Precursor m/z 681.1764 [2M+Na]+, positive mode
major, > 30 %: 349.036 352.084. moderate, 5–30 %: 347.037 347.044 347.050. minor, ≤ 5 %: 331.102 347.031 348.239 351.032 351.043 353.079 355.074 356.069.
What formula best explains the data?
C15H15N5O2S
MS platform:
Bruker timsTOF Pro 2
CE:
20 eV
CCS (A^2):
249.8
